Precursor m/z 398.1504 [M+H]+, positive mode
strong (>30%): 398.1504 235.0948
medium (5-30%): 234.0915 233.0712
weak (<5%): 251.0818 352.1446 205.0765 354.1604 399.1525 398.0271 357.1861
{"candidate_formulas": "C18H24ClF4NO2 (-0.1 ppm), C24H19N3O3 (+1.2 ppm), C10H22F3N5O8 (+2.7 ppm), C10H21F5N7O2P (+4.2 ppm); 61 CHNOPSFCl formulas within 5 ppm", "formula": "C24H19N3O3", "class": "Organic acids and derivatives > Carboxylic acids and derivatives > Amino acids, peptides, and analogues", "groups": "carboxylic acid; amide; benzene ring; pyridine", "smiles": "O=C(NC(Cc1ccccc1)C(=O)O)c1cc(-c2ccccn2)nc2ccccc12", "instrument": "Orbitrap ID-X", "collision_energy": "NCE 20"}
